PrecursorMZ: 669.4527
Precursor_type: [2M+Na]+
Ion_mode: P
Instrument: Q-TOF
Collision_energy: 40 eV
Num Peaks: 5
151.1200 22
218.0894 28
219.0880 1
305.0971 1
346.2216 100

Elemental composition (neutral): C16H29N5O2. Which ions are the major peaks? 346.2216 C16H29N5NaO2+; 151.1200 C7H16N2Na+. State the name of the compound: 4-ethyl-N-{3-[3-(propan-2-yl)-1,2,4-oxadiazol-5-yl]propyl}-1,4-diazepane-1-carboxamide. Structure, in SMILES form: CCN1CCCN(C(=O)NCCCc2nc(C(C)C)no2)CC1.
